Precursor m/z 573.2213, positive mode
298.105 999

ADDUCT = [2M+Na]+
FORMULA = C15H17NO4
FRAGMENTS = 298.105 C15H17NNaO4+
RDBE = 8
INSTRUMENT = Bruker timsTOF Pro 2
COLLISION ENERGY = 20 eV
CCS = 227.4
